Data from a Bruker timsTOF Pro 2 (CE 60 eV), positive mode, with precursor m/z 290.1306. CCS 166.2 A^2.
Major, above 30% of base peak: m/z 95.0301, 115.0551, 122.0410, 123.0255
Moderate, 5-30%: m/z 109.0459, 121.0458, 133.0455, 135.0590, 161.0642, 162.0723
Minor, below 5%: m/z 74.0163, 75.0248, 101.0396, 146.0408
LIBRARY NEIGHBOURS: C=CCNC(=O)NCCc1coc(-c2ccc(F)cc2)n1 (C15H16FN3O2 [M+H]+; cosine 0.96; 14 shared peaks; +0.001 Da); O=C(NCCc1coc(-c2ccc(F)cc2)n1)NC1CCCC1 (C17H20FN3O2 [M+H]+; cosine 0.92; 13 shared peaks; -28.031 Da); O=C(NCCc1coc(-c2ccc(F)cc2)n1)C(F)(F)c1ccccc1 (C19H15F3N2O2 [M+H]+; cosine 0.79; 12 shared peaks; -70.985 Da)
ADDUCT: [M+H]+
NEUTRAL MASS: 289.1227
FORMULA: C15H16FN3O2
FRAGMENTS: 162.0723 C10H9FN+, 161.0642 C10H8FN+, 146.0408 C9H5FN+, 109.0459 C7H6F+, 95.0301 C6H4F+
DIAGNOSTIC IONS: 109.0459 = fluorobenzyl
SMILES: O=C(NCCc1coc(-c2ccc(F)cc2)n1)NC1CC1
